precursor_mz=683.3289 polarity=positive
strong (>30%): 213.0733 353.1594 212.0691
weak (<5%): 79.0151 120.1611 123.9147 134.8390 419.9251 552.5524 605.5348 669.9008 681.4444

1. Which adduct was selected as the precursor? [2M+Na]+
2. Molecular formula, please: C17H22N4O3
3. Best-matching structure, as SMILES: CC(C)(OC)c1cn(C2CCN(c3ccccc3OC)C2=O)nn1
4. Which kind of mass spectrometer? Bruker timsTOF Pro 2
5. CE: 60 eV
6. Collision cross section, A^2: 257.4
